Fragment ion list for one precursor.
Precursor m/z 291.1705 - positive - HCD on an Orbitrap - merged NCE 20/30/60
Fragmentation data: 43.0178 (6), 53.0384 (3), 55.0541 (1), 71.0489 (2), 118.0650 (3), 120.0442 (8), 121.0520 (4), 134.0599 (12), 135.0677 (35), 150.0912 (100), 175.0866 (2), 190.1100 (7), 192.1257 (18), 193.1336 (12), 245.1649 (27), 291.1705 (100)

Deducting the [M+H]+ adduct from the precursor gives 291.1705 - 1.0073 = 290.1632 Da.
Only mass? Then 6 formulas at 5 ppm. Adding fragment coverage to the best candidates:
C16H22N2O3 +0.6 ppm, 100%
C9H22N8OS -1.7 ppm, 63%
C13H23FN2O4 -3.3 ppm, 5%
C11H23ClN6O +3.6 ppm, 5%
C10H23N6O2P +4.2 ppm, 79%
Selected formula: C16H22N2O3 (error +0.6 ppm, RDBE 7).
Annotated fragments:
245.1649 C15H21N2O+, loss of formic acid (or H2O + CO) (CH2O2)
193.1336 C11H17N2O+, loss of C5H6O2
192.1257 C11H16N2O+, loss of C5H7O2
190.1100 C11H14N2O+, loss of C5H9O2
150.0912 C9H12NO+, loss of C7H11NO2
135.0677 C8H9NO+, loss of C8H14NO2
134.0599 C8H8NO+, loss of C8H15NO2
120.0442 C7H6NO+, loss of C9H17NO2
43.0178 C2H3O+, loss of C14H20N2O2
Assign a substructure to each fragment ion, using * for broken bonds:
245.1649 *C(C1CC1)N1CCN(c2ccccc2OC)CC1
193.1336 *N1CCN(c2ccccc2OC)CC1
192.1257 *N1CCN(c2ccccc2OC)CC1
190.1100 *N1CCN(c2ccccc2OC)CC1
Best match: COc1ccccc1N1CCN(C(C(=O)O)C2CC2)CC1 [C16H22N2O3]
